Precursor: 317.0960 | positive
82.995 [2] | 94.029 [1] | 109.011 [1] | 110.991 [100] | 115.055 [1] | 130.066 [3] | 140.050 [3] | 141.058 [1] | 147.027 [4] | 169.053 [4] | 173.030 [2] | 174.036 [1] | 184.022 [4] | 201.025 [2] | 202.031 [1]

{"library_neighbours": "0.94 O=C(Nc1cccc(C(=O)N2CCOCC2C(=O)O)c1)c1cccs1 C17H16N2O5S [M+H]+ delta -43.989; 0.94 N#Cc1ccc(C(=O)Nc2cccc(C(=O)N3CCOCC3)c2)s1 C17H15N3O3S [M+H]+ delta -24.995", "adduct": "[M+H]+", "neutral_mass": "316.0882", "formula": "C16H16N2O3S", "fragments": "184.022 C11H6NS+, 169.053 C11H7NO+, 110.991 C5H3OS+", "smiles": "O=C(Nc1cccc(C(=O)N2CCOCC2)c1)c1cccs1", "instrument": "Bruker timsTOF Pro 2", "collision_energy": "60 eV", "ccs": "175.0"}
